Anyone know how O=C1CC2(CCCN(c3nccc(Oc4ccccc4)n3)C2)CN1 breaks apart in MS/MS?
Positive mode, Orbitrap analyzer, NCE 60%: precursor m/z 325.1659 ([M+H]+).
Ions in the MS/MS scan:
BIG PEAKS [>30%]: 171.0553 [C10H7N2O+], 188.0818 [C10H10N3O+], 200.0817 [C11H10N3O+], 214.0974 [C12H12N3O+], 266.1286 [C16H16N3O+]
MID-SIZE PEAKS [5-30%]: 70.0286 [C3H4NO+], 79.0541 [C6H7+], 254.1286 [C15H16N3O+]
